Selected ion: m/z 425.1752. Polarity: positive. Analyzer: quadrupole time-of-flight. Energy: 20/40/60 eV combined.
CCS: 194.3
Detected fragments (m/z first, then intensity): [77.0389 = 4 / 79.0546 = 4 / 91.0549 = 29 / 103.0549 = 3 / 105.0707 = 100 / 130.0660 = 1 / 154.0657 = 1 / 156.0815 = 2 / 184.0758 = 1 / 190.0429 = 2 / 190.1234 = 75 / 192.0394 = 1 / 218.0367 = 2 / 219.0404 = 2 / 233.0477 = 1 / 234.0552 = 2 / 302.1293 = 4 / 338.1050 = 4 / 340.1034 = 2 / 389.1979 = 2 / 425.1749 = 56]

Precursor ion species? [M+H]+. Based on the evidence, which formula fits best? C23H25ClN4O2. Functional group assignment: tertiary amine, benzene ring, morpholine, aryl chloride. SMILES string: O=c1c(Cl)c(NCc2ccccc2CN2CCOCC2)cnn1Cc1ccccc1.
